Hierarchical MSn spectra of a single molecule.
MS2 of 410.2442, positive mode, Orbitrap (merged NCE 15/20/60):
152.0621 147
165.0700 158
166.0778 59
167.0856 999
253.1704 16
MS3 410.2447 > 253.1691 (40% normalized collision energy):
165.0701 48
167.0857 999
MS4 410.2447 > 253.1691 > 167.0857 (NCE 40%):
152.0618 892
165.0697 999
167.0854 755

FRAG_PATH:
C24H32N3O3+ -(C7H11NO3)-> C17H21N2+ -(C4H10N2)-> C13H11+
- Ionization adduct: [M+H]+
- Proposed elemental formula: C24H31N3O3
- What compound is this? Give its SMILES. CCC(C)C(NC(=O)N1CCN(C(c2ccccc2)c2ccccc2)CC1)C(=O)O
